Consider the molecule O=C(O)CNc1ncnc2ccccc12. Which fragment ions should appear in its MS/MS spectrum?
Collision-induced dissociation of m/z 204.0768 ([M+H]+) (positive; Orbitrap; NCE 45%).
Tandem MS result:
large [>30%]: 158.0713 [C9H8N3+]
medium [5-30%]: 131.0604 [C8H7N2+] 157.0638 [C9H7N3+]
